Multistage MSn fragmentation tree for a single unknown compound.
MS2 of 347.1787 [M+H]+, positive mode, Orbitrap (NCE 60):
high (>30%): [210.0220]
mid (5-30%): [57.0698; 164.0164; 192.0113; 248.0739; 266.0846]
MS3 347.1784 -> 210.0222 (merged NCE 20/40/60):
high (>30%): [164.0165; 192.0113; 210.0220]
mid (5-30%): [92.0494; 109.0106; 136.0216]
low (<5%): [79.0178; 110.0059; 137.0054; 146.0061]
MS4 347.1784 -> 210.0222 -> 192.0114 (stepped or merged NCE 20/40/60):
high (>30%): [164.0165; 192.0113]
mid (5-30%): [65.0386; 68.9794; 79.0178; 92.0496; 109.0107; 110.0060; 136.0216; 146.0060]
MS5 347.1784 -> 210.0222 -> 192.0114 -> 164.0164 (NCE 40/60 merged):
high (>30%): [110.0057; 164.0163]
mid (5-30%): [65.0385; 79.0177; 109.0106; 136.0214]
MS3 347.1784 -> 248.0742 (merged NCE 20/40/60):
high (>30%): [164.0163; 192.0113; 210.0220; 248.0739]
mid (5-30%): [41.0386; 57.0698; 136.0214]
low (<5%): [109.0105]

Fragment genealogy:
C19H27N2O2S+ -(C6H13N)-> C13H14NO2S+
- Anyone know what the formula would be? C19H26N2O2S
- Give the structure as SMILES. Cc1sc2ccn(CC(C)C)c(=O)c2c1C(=O)N1CCCCCC1
- Record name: 3-(AZEPANE-1-CARBONYL)-2-METHYL-5-(2-METHYLPROPYL)-4H,5H-THIENO[3,2-C]PYRIDIN-4-ONE
